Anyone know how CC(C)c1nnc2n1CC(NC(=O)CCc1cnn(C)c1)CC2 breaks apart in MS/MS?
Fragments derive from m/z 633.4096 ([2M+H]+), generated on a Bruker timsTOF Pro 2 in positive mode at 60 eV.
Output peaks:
(95.0607 57) = C5H7N2+
(124.1121 24)
(136.0888 32) = C7H10N3+
(138.1034 46) = C7H12N3+
(164.1175 214) = C9H14N3+
(182.1260 65)
(187.1105 26)
(317.2079 999) = C16H25N6O+
CCS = 240.3
